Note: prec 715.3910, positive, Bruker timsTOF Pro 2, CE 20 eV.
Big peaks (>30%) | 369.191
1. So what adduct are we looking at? [2M+Na]+
2. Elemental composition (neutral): C18H26N4O3
3. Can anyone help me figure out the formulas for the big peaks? 369.191 C18H26N4NaO3+
